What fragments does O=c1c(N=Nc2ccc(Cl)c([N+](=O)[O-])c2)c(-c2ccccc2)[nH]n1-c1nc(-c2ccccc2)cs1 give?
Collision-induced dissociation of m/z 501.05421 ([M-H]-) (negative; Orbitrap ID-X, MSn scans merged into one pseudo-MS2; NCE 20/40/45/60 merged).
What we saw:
501.05201, 100% (C24H14ClN6O3S-) / 473.04822, 2% / 303.07070, 3% / 288.04804, 7% / 195.99148, 38% / 174.02545, 19% / 173.01759, 4% / 165.99370, 2% / 160.02249, 29% (C9H6NS-) / 155.98551, 4% (C6H3ClNO2-) / 151.99058, 3% / 149.99880, 13% / 133.01158, 13% / 70.98329, 6% / 57.97540, 2%
